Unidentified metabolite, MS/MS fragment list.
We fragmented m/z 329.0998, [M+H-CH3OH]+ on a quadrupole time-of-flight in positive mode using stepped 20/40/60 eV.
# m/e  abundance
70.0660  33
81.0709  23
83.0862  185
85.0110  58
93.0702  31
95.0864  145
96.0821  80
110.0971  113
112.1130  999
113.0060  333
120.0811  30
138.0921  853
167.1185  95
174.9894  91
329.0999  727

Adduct [M+H-CH3OH]+ -> M = 329.0998 + 31.0189 = 360.1187 Da
There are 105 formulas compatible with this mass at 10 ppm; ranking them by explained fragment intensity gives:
C14H22FN4O2PS +0.6 ppm, 100%
C10H19F3N6O3S -1.1 ppm, 100%
C13H18F2N6O2S +2.0 ppm, 100%
C15H24N2O4S2 +2.7 ppm, 100%
Coverage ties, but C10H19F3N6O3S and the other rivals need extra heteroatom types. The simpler C15H24N2O4S2 is right (+2.7 ppm; RDBE 5).
Formulas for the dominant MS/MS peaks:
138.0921 C8H12NO+, loss of C6H9NO2S2
112.1130 C7H14N+, loss of C7H7NO3S2
110.0971 C7H12N+, loss of C7H9NO3S2
95.0864 C7H11+, loss of C7H10N2O3S2
83.0862 C6H11+, loss of C8H10N2O3S2
Fragment-to-structure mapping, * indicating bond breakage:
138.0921 *C(=O)N1CCCC(*)(C)CC1
112.1130 *N1CCCC(*)(C)CC1
110.0971 *N1CCCC(*)(C)CC1
The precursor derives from N-[(5-methanesulfonylthiophen-2-yl)methyl]-4-methoxy-4-methylazepane-1-carboxamide (C15H24N2O4S2), SMILES COC1(C)CCCN(C(=O)NCc2ccc(S(C)(=O)=O)s2)CC1.
